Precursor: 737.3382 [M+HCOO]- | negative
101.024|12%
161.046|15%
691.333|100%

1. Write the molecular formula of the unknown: C36H52O13
2. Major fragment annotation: 691.333 C36H51O13-, 161.046 C6H9O5-, 101.024 C4H5O3-
3. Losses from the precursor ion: CH2O2 (formic acid from the adduct) to 691.333
4. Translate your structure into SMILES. CC1OC(OC2C(CO)OC(OC3C=C4CCC5C(CCC6(C)C(c7ccc(=O)oc7)CCC56O)C4(C)CC3)C(O)C2O)C(O)C(O)C1O
5. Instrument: Orbitrap ID-X
6. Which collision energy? NCE 20%
